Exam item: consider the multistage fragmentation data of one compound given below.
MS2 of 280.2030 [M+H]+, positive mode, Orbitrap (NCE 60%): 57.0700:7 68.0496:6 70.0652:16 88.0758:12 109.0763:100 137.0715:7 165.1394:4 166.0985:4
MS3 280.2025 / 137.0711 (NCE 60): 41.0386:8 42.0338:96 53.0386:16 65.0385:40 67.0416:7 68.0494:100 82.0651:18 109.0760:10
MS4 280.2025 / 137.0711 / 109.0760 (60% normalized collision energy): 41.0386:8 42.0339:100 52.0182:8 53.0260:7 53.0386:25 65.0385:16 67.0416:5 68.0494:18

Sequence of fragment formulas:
C15H26N3O2+, minus C8H17NO gives C7H9N2O+, minus CO gives C6H9N2+
FORMULA	C15H25N3O2
SMILES	Cc1nn(CC(C)C)c(C)c1CC(=O)N1CC(C)(O)C1
